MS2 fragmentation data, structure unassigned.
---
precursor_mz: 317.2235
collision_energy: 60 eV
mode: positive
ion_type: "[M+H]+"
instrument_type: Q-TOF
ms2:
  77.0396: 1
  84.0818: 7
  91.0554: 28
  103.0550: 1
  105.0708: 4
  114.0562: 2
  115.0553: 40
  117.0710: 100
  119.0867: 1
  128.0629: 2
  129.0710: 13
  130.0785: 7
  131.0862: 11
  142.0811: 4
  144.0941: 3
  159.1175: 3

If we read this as [M+H]+, the neutral should be 317.2235 - 1.0073 = 316.2162 Da.
The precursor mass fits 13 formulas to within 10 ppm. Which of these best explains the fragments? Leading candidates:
C19H28N2O2 +3.6 ppm, 98%
C14H26F2N6 -7.8 ppm, 24%
C12H25FN8O +8.5 ppm, 25%
C24H28 -9.1 ppm, 94%
Fragment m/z 84.0818 (C5H10N+) is derivable from C19H28N2O2 only; C24H28 lacks the atoms for it.
Looks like C19H28N2O2 is the answer: fragments fit, +3.6 ppm, RDBE 7.
Which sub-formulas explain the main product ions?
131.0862 C10H11+, loss of C9H18N2O2
129.0710 C10H9+, loss of C9H20N2O2
117.0710 C9H9+, loss of C10H20N2O2
115.0553 C9H7+, loss of C10H22N2O2
91.0554 C7H7+, loss of C12H22N2O2; benzyl/tropylium
Q: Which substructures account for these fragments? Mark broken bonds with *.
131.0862 *c1ccccc1C(*)C(C)C
129.0710 *c1ccccc1C(*)C(C)C
117.0710 *C1CC(*)c2ccccc21
115.0553 *C1CC(*)c2ccccc21
Here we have rac-4-methoxy-N-[(1R,3R)-3-(propan-2-yl)-2,3-dihydro-1H-inden-1-yl]piperidine-1-carboxamide, C19H28N2O2, whose SMILES is COC1CCN(C(=O)NC2CC(C(C)C)c3ccccc32)CC1.
